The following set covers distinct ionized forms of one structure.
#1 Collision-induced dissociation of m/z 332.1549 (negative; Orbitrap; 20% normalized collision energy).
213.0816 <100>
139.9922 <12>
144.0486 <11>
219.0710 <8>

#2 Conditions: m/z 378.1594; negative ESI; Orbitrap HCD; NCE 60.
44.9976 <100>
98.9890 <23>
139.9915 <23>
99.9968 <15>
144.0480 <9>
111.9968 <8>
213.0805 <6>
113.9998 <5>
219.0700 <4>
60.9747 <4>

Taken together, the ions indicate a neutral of 333.1622 from 332.1549 as [M-H]-, 333.1612 from 378.1594 as [M+HCOO]-.
Q: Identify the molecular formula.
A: C16H23N5OS
Q: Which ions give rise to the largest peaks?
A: from the [M-H]- precursor, 219.0710 C10H11N4S-; 213.0816 C8H13N4OS-; 144.0486 C6H10NOS-; 139.9922 C4H2N3OS-
Q: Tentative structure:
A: Cc1ccc(CNn2cnnc2SCC(=O)NC(C)(C)C)cc1
